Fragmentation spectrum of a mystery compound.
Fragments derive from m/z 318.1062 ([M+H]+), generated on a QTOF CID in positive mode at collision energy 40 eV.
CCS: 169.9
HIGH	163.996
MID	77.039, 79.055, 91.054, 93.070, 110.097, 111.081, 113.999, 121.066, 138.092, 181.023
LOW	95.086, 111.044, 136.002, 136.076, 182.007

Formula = C13H14F3N3O3
Smiles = O=C1CCC(NC(=O)c2ncoc2C(F)(F)F)C(C2CC2)N1
